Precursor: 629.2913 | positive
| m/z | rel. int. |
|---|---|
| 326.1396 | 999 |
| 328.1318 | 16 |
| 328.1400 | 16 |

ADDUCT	[2M+Na]+
NEUTRAL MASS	303.1504
FORMULA	C14H25NO4S
PRECURSOR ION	C28H50N2NaO8S2+
FRAGMENTS	326.1396 C14H25NNaO4S+
INSTRUMENT	Bruker timsTOF Pro 2
COLLISION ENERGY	60 eV
CCS	246.8
